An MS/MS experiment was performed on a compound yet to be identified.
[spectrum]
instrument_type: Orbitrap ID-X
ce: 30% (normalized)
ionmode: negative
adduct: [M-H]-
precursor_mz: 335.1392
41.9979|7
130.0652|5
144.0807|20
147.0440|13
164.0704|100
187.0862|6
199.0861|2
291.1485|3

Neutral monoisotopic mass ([M-H]-): 335.1392 + 1.0073 = 336.1465 Da
Candidates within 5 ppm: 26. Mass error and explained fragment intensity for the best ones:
C14H21N6O2P +0.3 ppm, 98%
C10H18F2N8O3 -1.5 ppm, 98%
C13H17FN8O2 +1.9 ppm, 98%
C20H20N2O3 -2.7 ppm, 100%
Of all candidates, C20H20N2O3 explains the product ions best (-2.7 ppm, RDBE 12).
Fragments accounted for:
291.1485 C19H19N2O-, loss of carbon dioxide (CO2)
187.0862 C11H11N2O-, loss of C9H8O2
164.0704 C9H10NO2-, loss of C11H9NO
147.0440 C9H7O2-, loss of C11H12N2O
144.0807 C10H10N-, loss of C10H9NO3
130.0652 C9H8N-, loss of C11H11NO3
41.9979 CNO-, loss of C19H19NO2; cyanate
Fragmentation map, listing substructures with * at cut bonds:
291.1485 *C(Cc1ccccc1)NC(=O)Cn1c(C)cc2ccccc21
187.0862 *NC(=O)Cn1c(C)cc2ccccc21
164.0704 *NC(Cc1ccccc1)C(=O)O
147.0440 *C(Cc1ccccc1)C(=O)O
Which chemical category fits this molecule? Carboxylic acids and derivatives / Amino acids, peptides, and analogues
Output: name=EiM08-12773; formula=C20H20N2O3; smiles=Cc1cc2ccccc2n1CC(=O)NC(Cc1ccccc1)C(=O)O
